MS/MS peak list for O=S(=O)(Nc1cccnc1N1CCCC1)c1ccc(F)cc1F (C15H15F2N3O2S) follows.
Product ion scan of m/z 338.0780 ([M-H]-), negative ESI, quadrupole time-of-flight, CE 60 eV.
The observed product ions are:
BIG PEAKS, > 30 %:
113.020, 93.014
MID-SIZE PEAKS, 5–30 %:
226.078, 212.062, 210.048, 200.062, 199.055, 185.052, 183.037, 129.016, 118.041, 73.008
SMALL PEAKS, ≤ 5 %:
205.062, 173.050, 108.024, 63.963
Collision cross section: 172.1
